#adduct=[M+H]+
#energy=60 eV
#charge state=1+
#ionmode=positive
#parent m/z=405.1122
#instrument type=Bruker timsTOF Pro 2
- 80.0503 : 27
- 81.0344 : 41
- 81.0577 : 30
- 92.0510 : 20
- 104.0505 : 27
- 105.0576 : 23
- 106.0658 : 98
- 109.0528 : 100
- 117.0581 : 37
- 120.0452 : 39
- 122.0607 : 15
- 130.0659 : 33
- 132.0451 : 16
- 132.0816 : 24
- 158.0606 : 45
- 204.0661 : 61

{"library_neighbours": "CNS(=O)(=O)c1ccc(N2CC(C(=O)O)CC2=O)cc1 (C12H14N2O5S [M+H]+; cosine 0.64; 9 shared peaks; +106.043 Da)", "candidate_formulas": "C19H20N2O6S (+1.8 ppm), C18H22ClFO7 (+2.8 ppm), C10H25N6O5PS2 (-4.0 ppm), C15H22ClN4O5P (+8.1 ppm), C16H21ClF4O5 (+8.8 ppm); 202 CHNOPSFCl formulas within 10 ppm", "formula": "C19H20N2O6S", "precursor_ion": "C19H21N2O6S+", "fragments": "204.0661 C11H10NO3+; 158.0606 C10H8NO+; 109.0528 C6H7NO+; 106.0658 C7H8N+; 81.0344 C5H5O+", "name": "1-{4-[(3-ethoxyphenyl)sulfamoyl]phenyl}-5-oxopyrrolidine-3-carboxylic acid", "smiles": "CCOc1cccc(NS(=O)(=O)c2ccc(N3CC(C(=O)O)CC3=O)cc2)c1"}
